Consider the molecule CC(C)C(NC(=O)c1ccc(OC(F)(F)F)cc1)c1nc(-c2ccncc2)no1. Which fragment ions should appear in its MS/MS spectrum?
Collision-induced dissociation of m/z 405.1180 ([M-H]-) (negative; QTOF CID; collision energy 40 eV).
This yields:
Abundant [>30%]: 84.9904; 204.0280; 173.0470; 161.0223; 258.0749
Less abundant [5-30%]: 274.0693; 215.0204
Low abundance [<5%]: 205.0113; 283.0702; 145.0171; 229.0222; 197.0720; 200.0847; 172.0781; 301.0726
CCS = 199.6
